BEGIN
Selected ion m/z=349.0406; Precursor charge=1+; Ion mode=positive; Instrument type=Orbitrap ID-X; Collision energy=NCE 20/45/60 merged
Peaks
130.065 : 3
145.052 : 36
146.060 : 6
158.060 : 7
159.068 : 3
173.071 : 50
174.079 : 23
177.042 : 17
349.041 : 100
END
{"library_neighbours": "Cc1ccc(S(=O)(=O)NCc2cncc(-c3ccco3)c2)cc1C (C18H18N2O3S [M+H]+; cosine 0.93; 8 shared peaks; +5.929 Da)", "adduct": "[M+H]+", "neutral_mass": "348.0335", "formula": "C16H13ClN2O3S", "precursor_ion": "C16H14ClN2O3S+", "smiles": "O=S(=O)(NCc1cncc(-c2ccco2)c1)c1ccccc1Cl"}
